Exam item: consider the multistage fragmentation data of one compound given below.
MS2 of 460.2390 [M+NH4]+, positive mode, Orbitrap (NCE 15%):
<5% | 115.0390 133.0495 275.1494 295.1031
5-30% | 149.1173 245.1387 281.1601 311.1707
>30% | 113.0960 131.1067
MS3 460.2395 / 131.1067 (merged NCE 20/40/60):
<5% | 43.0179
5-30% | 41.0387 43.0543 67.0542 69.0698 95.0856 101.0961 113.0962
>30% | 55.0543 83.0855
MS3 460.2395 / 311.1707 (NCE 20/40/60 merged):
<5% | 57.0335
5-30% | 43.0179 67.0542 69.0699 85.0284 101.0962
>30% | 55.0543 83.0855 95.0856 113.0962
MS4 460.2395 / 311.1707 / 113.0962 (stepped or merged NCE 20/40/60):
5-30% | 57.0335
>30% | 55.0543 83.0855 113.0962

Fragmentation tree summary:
C18H38NO12+, minus C11H23NO10 gives C7H15O2+
C18H38NO12+, minus C5H11NO4 gives C13H27O8+, minus C6H14O7 gives C7H13O+
Formula: C18H34O12
Class: Fatty Acyls / Fatty acyl glycosides
Smiles: CC(C)C(O)(CO)CCOC1OC(COC2OCC(O)(CO)C2O)C(O)C(O)C1O
